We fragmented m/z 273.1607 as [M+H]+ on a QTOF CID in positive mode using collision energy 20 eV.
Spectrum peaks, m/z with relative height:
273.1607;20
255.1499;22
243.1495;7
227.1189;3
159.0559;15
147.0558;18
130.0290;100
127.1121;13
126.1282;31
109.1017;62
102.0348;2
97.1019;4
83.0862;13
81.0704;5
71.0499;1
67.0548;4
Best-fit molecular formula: C16H20N2O2
Functional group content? amide, nitrile, benzene ring
Output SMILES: CC(C)C1OCCC1CNC(=O)c1ccc(C#N)cc1
